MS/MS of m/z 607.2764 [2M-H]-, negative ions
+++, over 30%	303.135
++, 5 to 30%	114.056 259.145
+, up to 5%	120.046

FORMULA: C16H20N2O4
FRAGMENTS: 303.135 C16H19N2O4-, 259.145 C15H19N2O2-, 114.056 C5H8NO2-
GROUPS: carboxylic acid, amide, benzene ring
SMILES: C(CCC(=O)NC(C(=O)O)C1CC1)NC(=O)c1ccccc1
INSTRUMENT: Bruker timsTOF Pro 2
COLLISION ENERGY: 40 eV
CCS: 241.6
